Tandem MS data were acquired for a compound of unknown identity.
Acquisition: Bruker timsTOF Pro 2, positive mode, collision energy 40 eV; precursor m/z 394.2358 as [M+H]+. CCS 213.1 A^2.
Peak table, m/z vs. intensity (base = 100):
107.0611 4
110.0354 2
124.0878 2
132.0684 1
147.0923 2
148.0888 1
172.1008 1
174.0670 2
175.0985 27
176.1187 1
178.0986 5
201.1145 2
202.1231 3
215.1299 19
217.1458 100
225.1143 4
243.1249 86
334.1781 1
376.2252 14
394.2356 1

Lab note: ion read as [M+H]+, so M = 394.2358 - 1.0073 = 393.2285 Da.
Taking C21H27N7O from the 45 candidates at 10 ppm (+2.1 ppm error, RDBE 12).
Taking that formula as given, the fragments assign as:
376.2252 C21H26N7+, loss of water (H2O)
243.1249 C13H15N4O+, loss of C8H13N3
225.1143 C13H13N4+, loss of C8H15N3O
217.1458 C12H17N4+, loss of C9H11N3O
215.1299 C12H15N4+, loss of C9H13N3O
178.0986 C9H12N3O+, loss of C12H16N4
175.0985 C9H11N4+, loss of C12H17N3O
Matched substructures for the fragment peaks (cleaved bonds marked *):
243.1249 *C(=O)c1cn(-c2nc(C)cc(C)n2)nc1C(C)C
217.1458 *c1cn(-c2nc(C)cc(C)n2)nc1C(C)C
215.1299 *c1cn(-c2nc(C)cc(C)n2)nc1C(C)C
178.0986 *C(=O)Nc1cc(C2CCCC2)[nH]n1
Output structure Cc1cc(C)nc(-n2cc(C(=O)Nc3cc(C4CCCC4)[nH]n3)c(C(C)C)n2)n1, formula C21H27N7O.
